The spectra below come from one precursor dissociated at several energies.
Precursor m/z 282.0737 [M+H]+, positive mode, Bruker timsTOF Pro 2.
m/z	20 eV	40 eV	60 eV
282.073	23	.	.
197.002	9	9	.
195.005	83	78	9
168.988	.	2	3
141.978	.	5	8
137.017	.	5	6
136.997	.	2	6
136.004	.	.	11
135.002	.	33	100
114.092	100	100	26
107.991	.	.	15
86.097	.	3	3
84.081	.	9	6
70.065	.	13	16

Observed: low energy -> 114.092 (C6H12NO+) base peak; high energy -> 135.002 (C6H3N2S+) base peak.
Identify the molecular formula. C12H15N3OS2
Write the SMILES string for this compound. c1nc(SCCN2CCOCC2)c2sccc2n1
